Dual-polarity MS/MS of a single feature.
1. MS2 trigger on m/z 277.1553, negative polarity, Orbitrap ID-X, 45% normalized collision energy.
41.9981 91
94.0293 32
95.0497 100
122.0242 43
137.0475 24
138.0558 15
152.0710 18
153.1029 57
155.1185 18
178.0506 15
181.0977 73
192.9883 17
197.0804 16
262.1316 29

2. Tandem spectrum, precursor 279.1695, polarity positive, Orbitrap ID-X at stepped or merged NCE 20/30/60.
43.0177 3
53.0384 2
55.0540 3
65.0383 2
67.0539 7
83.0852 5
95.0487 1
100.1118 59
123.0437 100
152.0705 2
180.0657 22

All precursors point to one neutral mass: 278.1626 from 277.1553 as [M-H]-; 278.1622 from 279.1695 as [M+H]+.
Anyone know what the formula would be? C15H22N2O3. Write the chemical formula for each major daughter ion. from the [M-H]- precursor, 181.0977 C9H13N2O2-, 153.1029 C8H13N2O-, 122.0242 C6H4NO2-, 95.0497 C6H7O-, 41.9981 CNO-. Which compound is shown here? N-cyclohexyl-2-[(2,4-dimethylfuran-3-yl)formamido]acetamide. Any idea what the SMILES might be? Cc1coc(C)c1C(=O)NCC(=O)NC1CCCCC1.
